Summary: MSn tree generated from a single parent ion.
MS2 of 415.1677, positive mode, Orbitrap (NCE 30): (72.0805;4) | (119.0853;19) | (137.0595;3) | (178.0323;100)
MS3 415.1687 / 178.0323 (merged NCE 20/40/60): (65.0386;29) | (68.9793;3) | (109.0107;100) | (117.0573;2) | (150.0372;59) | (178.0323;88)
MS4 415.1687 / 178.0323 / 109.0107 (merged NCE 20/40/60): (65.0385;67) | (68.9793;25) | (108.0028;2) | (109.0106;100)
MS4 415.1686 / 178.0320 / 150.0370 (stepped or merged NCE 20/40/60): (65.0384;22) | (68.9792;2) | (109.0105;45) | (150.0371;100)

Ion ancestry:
C22H27N2O4S+, minus C13H19NO3 gives C9H8NOS+, minus C3H3NO gives C6H5S+
C22H27N2O4S+, minus C13H19NO3 gives C9H8NOS+, minus CO gives C8H8NS+
PRECURSOR_TYPE: [M+H]+. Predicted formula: C22H26N2O4S. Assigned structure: COc1ccc(C2Sc3ccccc3N(CCN(C)C)C(=O)C2OC(C)=O)cc1. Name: diltiazem.
